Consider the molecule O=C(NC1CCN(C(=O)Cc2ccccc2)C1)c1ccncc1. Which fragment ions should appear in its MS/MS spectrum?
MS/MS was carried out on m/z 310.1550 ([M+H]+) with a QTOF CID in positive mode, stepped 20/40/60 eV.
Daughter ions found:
192.1136 100 C10H14N3O+
91.0542 62 C7H7+
310.1555 59 C18H20N3O2+
70.0648 19 C4H8N+
106.0288 19 C6H4NO+
78.0334 10 C5H4N+
175.0872 7 C10H11N2O+
123.0556 5 C6H7N2O+
80.0491 4 C5H6N+
94.0649 3 C6H8N+
119.0602 2 C7H7N2+
174.1027 2 C10H12N3+
